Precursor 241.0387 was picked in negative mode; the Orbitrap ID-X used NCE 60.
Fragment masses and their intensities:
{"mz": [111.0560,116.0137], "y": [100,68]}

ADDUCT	[M-H]-
NEUTRAL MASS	242.0458
FORMULA	C10H11ClN2O3
SMILES	CN(C)C(=O)Nc1ccc(Cl)c(C(=O)O)c1
